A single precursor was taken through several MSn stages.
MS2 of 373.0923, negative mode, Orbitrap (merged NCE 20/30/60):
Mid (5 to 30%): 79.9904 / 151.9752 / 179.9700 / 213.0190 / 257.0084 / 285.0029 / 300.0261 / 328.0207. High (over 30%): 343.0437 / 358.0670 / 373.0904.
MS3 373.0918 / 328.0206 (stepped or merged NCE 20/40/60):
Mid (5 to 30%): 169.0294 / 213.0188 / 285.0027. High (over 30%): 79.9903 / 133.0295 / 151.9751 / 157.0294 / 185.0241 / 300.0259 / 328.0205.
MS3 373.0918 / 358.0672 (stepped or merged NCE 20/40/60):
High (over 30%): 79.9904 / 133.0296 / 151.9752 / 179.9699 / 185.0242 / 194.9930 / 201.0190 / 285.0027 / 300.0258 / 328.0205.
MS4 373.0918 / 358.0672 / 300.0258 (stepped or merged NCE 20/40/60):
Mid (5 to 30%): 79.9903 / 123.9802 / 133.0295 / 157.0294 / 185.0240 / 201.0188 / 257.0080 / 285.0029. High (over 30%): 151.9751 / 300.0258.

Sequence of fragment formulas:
C19H17O8-, minus C3H9 gives C16H8O8-
C19H17O8-, minus CH3 gives C18H14O8-, minus C3H6O gives C15H8O7-
Ion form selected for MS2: [M-H]-. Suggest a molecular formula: C19H18O8. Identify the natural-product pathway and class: Shikimates and Phenylpropanoids / Flavonoids. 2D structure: COc1cccc(O)c1-c1cc(=O)c2c(O)c(OC)c(OC)c(OC)c2o1. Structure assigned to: Skullcapflavone II.
